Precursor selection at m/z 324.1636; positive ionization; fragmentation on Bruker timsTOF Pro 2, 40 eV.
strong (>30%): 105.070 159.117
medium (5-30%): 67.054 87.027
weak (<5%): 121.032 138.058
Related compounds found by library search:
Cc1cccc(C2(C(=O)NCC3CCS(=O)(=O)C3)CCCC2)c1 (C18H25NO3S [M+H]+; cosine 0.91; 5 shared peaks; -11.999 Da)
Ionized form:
[M+H]+
Proposed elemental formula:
C17H25NO3S
Best-matching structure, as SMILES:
Cc1cccc(C2(C(=O)NCCCS(C)(=O)=O)CCCC2)c1
